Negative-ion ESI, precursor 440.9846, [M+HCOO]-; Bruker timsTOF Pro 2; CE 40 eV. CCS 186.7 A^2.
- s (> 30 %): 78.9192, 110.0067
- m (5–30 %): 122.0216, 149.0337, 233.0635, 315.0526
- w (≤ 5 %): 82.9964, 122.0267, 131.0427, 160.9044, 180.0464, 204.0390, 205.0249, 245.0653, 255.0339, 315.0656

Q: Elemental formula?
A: C12H12BrF3N4OS
Q: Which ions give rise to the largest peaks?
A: 315.0526 C12H10F3N4OS-, 204.0390 C7H5F3N3O-, 149.0337 C5H4F3N2-, 110.0067 C5H4NS-, 78.9192 Br-
Q: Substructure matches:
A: urea; thiophene; pyrazole; trifluoromethyl; aryl bromide
Q: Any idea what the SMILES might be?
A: Cn1ncc(C(F)(F)F)c1CNC(=O)NCc1ccc(Br)s1
